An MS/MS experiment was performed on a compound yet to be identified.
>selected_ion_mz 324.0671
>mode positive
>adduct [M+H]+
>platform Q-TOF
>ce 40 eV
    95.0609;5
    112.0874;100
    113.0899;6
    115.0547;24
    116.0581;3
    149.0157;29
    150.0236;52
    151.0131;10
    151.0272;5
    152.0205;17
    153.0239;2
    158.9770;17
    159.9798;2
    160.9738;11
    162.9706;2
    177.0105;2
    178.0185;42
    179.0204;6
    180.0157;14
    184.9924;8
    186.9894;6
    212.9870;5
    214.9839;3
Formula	C15H15Cl2N3O
Name	rac-(1R,2R)-2-(2,6-dichlorophenyl)-N-(3,4-dimethyl-1H-pyrazol-5-yl)cyclopropane-1-carboxamide
Smiles	Cc1n[nH]c(NC(=O)C2CC2c2c(Cl)cccc2Cl)c1C
